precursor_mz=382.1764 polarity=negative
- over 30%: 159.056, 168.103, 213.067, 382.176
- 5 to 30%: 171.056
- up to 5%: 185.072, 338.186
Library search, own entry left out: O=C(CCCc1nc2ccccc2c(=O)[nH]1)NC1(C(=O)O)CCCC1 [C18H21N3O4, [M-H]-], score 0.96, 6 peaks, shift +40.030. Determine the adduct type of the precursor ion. [M-H]-. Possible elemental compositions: C21H25N3O4 (-2.2 ppm), C15H31Cl2N5O2 (-4.7 ppm), C14H25ClF3N7 (+6.4 ppm), C12H30N7O3PS (-8.3 ppm); 66 CHNOPSFCl formulas within 10 ppm. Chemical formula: C21H25N3O4. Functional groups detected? carboxylic acid; amide; benzene ring; pyrrolidine; pyrimidine. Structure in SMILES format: C(CCc1nc2ccccc2c(=O)[nH]1)C(=O)N1C(C(=O)O)CC2CCCCC21. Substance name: 1-[4-(4-oxo-3,4-dihydroquinazolin-2-yl)butanoyl]-octahydro-1H-indole-2-carboxylic acid. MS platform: Bruker timsTOF Pro 2. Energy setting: stepped 20/40/60 eV. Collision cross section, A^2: 193.0.
